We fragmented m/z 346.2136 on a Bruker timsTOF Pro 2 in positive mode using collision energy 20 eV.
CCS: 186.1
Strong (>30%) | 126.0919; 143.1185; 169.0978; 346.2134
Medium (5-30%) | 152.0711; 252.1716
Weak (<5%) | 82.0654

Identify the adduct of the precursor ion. [M+H]+
Candidate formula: C19H27N3O3
Compound: 4-(carbamoylmethyl)-N-(2-phenoxycyclopentyl)piperidine-1-carboxamide
Proposed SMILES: NC(=O)CC1CCN(C(=O)NC2CCCC2Oc2ccccc2)CC1
